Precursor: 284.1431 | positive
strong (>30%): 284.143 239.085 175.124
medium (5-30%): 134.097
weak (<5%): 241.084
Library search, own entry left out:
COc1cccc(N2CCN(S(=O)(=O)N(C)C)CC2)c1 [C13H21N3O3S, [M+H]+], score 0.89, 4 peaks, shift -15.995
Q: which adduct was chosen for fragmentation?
[M+H]+
What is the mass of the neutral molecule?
283.1354
Determine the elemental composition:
C13H21N3O2S
Rings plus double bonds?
5
Anyone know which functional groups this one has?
aniline nitrogen; sulfonamide; benzene ring; piperazine
What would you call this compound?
N,N-dimethyl-4-(2-methylphenyl)piperazine-1-sulfonamide
Top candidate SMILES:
Cc1ccccc1N1CCN(S(=O)(=O)N(C)C)CC1
Instrument:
Bruker timsTOF Pro 2
Collision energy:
20 eV
CCS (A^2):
159.1
